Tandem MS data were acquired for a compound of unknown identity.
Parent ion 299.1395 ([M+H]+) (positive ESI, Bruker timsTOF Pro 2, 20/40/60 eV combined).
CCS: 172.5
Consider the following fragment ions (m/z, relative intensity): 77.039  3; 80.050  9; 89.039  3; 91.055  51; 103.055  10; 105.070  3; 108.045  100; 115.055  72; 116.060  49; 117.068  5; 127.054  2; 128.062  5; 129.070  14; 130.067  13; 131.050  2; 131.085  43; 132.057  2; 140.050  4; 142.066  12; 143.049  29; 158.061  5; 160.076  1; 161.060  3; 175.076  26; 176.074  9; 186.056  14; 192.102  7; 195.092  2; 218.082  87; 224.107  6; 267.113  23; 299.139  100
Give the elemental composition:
C17H18N2O3
Substructure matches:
ester, amide, methoxy, benzene ring
Identify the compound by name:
methyl 2-(4-methyl-1H-pyrrole-3-carbonyl)-1,2,3,4-tetrahydroisoquinoline-5-carboxylate
Any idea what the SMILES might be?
c12c(cccc1C(=O)OC)CN(C(=O)c1c[nH]cc1C)CC2
